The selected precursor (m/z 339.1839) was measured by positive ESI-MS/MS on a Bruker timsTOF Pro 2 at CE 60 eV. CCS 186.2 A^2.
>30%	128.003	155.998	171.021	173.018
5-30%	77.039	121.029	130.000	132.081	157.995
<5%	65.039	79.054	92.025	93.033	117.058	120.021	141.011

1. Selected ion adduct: [M+H]+
2. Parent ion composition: C18H28ClN2O2+
3. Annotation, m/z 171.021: C8H8ClO2+
4. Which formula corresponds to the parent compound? C18H27ClN2O2
5. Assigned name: 2-[(3-chloro-5-methoxy-4-propoxyphenyl)methyl]-octahydrocyclopenta[c]pyrrol-4-amine
6. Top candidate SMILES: CCCOc1c(Cl)cc(CN2CC3CCC(N)C3C2)cc1OC
